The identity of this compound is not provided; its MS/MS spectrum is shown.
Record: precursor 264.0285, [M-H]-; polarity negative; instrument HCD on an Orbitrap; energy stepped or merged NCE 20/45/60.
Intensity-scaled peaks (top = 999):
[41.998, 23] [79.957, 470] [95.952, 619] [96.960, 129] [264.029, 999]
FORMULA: C7H11N3O6S
CLASS: Organic acids and derivatives > Carboxylic acids and derivatives > Amino acids, peptides, and analogues
SMILES: NC(=O)C1CCC2CN1C(=O)N2OS(=O)(=O)O
NAME: Avibactam
